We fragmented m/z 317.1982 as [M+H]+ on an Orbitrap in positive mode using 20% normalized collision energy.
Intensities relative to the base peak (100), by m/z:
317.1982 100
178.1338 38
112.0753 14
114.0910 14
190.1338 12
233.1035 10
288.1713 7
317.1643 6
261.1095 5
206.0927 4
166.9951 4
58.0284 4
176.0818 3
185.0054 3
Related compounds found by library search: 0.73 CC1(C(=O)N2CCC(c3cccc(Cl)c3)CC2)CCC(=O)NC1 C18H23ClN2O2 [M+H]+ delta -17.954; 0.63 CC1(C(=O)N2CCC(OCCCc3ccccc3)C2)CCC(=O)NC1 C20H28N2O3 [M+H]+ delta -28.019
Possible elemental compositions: C14H25FN4O3 (-0.5 ppm), C10H24N10S (+1.0 ppm), C15H29N2O3P (-2.1 ppm), C8H26FN8O2P (+2.8 ppm), C17H24N4O2 (+3.2 ppm); 10 CHNOPSFCl formulas within 5 ppm
Molecular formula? C17H24N4O2
Enter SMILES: O=C1CCC(C)(C(=O)N2CCC(c3nccc(C)n3)CC2)CN1
